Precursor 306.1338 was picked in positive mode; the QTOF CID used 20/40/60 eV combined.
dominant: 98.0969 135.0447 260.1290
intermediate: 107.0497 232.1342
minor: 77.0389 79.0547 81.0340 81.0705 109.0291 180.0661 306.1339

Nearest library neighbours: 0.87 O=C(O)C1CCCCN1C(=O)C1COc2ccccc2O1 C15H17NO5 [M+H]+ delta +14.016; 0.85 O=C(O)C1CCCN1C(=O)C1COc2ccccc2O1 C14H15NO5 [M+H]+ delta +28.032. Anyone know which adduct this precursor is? [M+H]+. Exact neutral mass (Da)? 305.1263. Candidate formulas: C16H19NO5 (+0.7 ppm), C9H17ClFN9 (-4.7 ppm), C12H15N7O3 (+9.5 ppm); 30 CHNOPSFCl formulas within 10 ppm. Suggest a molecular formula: C16H19NO5. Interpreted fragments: 260.1290 C15H18NO3+, 232.1342 C14H18NO2+, 135.0447 C8H7O2+, 107.0497 C7H7O+, 98.0969 C6H12N+, 81.0705 C6H9+, 77.0389 C6H5+. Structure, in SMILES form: O=C(NC1(C(=O)O)CCCCC1)C1COc2ccccc2O1.
